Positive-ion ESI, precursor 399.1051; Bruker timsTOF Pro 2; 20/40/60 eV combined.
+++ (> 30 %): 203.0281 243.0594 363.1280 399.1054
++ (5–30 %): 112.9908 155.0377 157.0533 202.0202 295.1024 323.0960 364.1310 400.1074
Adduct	[M+H]+
Neutral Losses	ClH (hydrogen chloride) to 363.1280
Formula	C20H19ClN4OS
Smiles	C=CCN(C(=O)c1nc(C(C)C)ncc1Cl)c1nc(-c2ccccc2)cs1
